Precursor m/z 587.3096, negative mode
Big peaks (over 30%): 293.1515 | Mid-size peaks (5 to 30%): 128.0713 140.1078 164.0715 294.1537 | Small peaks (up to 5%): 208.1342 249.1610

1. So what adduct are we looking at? [2M-H]-
2. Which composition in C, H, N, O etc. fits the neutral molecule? C15H22N2O4
3. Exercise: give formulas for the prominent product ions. 293.1515 C15H21N2O4-; 208.1342 C12H18NO2-; 164.0715 C9H10NO2-; 140.1078 C8H14NO-; 128.0713 C6H10NO2-
4. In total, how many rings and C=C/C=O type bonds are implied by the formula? 6
5. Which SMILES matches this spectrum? Cc1noc(C)c1CC(C)C(=O)N1CCCCC1C(=O)O
6. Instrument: Bruker timsTOF Pro 2
7. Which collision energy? stepped 20/40/60 eV
8. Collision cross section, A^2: 236.3
